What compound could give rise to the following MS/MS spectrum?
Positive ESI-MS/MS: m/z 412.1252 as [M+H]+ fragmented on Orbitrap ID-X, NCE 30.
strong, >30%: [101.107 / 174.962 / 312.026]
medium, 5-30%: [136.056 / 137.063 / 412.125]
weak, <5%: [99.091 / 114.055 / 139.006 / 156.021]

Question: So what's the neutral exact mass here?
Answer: 411.1184
Question: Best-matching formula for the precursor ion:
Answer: C19H24ClFN3O2S+
Question: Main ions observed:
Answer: 312.026 C14H12ClFNO2S+; 174.962 C6H4ClO2S+; 136.056 C8H7FN+; 101.107 C5H13N2+; 99.091 C5H11N2+
Question: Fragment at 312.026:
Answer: C14H12ClFNO2S+
Question: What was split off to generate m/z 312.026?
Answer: C5H12N2
Question: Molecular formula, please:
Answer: C19H23ClFN3O2S
Question: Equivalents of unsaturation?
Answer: 9
Question: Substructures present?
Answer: tertiary amine; sulfonamide; benzene ring; piperazine; aryl fluoride; aryl chloride
Question: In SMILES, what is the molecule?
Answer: CN1CCN(C(CNS(=O)(=O)c2ccc(Cl)cc2)c2ccc(F)cc2)CC1
